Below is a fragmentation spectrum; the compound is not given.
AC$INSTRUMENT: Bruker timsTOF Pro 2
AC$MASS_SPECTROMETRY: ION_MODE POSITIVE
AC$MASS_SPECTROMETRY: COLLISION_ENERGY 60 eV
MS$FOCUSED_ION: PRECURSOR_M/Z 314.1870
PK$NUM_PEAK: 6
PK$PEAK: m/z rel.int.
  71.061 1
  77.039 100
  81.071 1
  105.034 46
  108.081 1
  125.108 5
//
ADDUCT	[M+H]+
NEUTRAL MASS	313.1790
PRECURSOR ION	C18H24N3O2+
FRAGMENTS	125.108 C7H13N2+, 105.034 C7H5O+, 77.039 C6H5+
DIAGNOSTIC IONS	105.034 = benzoyl; 77.039 = phenyl
FORMULA	C18H23N3O2
RDBE	9
GROUPS	amide, benzene ring
SMILES	O=C(NCCCc1nc(C2CCCCC2)no1)c1ccccc1
